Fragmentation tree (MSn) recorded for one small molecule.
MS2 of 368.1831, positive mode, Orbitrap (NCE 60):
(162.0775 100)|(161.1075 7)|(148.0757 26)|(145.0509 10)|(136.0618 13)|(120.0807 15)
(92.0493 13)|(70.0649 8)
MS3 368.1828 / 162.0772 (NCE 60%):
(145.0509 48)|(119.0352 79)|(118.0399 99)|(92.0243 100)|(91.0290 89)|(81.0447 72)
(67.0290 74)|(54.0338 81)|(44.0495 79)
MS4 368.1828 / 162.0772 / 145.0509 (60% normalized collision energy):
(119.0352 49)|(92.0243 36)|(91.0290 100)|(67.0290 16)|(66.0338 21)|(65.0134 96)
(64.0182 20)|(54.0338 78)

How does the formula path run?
C18H22N7O2+, minus C11H14N2O2 gives C7H8N5+, minus H3N gives C7H5N4+
{"adduct": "[M+H]+", "formula": "C18H21N7O2", "smiles": "C1COC(c2cccnc2)C1N(C)C(=O)C(C)n1cnc2c(N)ncnc21"}
